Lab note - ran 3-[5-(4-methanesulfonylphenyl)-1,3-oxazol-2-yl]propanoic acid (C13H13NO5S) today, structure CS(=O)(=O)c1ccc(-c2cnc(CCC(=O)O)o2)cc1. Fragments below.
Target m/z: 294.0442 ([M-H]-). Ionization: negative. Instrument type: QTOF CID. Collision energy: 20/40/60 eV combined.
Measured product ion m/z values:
<101.0270, 77> <139.9935, 43>(C6H4O2S-) <143.0377, 620> <155.0166, 76>(C7H7O2S-) <180.0128, 94>(C8H6NO2S-) <222.0234, 999>(C10H8NO3S-)
<250.0556, 175>(C12H12NO3S-) <294.0451, 290>(C13H12NO5S-)
